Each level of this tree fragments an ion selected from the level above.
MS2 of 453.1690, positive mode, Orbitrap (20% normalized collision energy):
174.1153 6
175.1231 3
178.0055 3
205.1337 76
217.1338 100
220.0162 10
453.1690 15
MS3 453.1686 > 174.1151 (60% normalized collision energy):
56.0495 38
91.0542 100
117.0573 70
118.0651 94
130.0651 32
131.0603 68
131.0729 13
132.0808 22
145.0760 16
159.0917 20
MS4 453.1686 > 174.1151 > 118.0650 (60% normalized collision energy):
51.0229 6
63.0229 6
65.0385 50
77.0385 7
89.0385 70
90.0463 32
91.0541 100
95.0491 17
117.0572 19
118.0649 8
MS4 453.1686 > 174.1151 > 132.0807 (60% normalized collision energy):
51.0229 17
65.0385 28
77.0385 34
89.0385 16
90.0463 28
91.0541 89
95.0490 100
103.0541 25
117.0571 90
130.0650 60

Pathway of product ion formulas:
C24H26ClN4O3+ -(C13H12ClN2O3)-> C11H14N2+ -(C3H6N)-> C8H8N+
C24H26ClN4O3+ -(C13H12ClN2O3)-> C11H14N2+ -(C2H4N)-> C9H10N+
- How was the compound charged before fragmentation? [M+H]+
- State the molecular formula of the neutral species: C24H25ClN4O3
- SMILES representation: CC(=O)N1CCN(c2ccccc2CNC(=O)c2c(-c3ccccc3Cl)noc2C)CC1
